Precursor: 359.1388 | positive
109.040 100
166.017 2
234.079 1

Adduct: [M+H]+
Candidate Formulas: C17H19ClN6O (+1.8 ppm), C16H19N6O2P (+2.3 ppm), C21H23ClO3 (-5.7 ppm), C14H23ClN6OS (-7.6 ppm), C11H26N4O5S2 (-8.2 ppm); 91 CHNOPSFCl formulas within 10 ppm
Formula: C17H19ClN6O
Fragments: 109.040 C5H5N2O+
Smiles: Cn1cc(C(=O)NCC2CCN(c3ncc(C#N)cc3Cl)CC2)cn1
Instrument: Bruker timsTOF Pro 2
Collision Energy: 40 eV
Ccs: 186.8
